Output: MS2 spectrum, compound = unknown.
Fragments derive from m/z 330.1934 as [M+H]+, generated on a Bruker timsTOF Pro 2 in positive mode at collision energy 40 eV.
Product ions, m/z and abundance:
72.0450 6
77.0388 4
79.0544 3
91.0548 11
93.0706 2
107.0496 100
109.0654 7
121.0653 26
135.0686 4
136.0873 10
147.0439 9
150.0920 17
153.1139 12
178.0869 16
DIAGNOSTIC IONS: 91.0548 = benzyl/tropylium, 77.0388 = phenyl
FORMULA: C17H23N5O2
RDBE: 9
GROUPS: amide, secondary amine, benzene ring
SMILES: CNC(=O)COc1ccccc1CNC1CCc2nc(C)nn2C1
